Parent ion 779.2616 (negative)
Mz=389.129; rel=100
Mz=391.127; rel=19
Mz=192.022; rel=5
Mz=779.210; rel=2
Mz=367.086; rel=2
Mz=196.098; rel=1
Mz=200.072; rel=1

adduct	[2M-H]-
formula	C20H23ClN2O4
precursor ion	C40H45Cl2N4O8-
rdbe	10
groups	carboxylic acid, amide, benzene ring, aryl chloride
smiles	Cc1nc(CNC(=O)CC2CCC(C(=O)O)CC2)oc1-c1ccc(Cl)cc1
name	4-[({[5-(4-chlorophenyl)-4-methyl-1,3-oxazol-2-yl]methyl}carbamoyl)methyl]cyclohexane-1-carboxylic acid
instrument	Bruker timsTOF Pro 2
collision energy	stepped 20/40/60 eV
ccs	267.2
